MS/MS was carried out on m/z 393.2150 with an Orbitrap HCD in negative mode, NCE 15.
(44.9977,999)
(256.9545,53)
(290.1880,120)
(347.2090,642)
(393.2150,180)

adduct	[M+HCOO]-
formula	C18H28N4O3
precursor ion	C19H29N4O5-
groups	amide, alcohol, tertiary amine, urea, benzene ring, piperidine
smiles	N(CC1CCN(CC(O)c2ccccc2)CC1)C(=O)CNC(=O)NC
name	N-{[1-(2-hydroxy-2-phenylethyl)piperidin-4-yl]methyl}-2-[(methylcarbamoyl)amino]acetamide
